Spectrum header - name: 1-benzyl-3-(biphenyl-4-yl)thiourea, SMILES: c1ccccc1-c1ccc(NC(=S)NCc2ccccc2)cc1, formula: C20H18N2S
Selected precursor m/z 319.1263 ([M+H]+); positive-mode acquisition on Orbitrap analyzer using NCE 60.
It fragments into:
m/z (Th)	RelativeIntensity
65.0382	3
91.0538	100
107.0725	4
153.0695	5
168.0805	7
170.0962	9
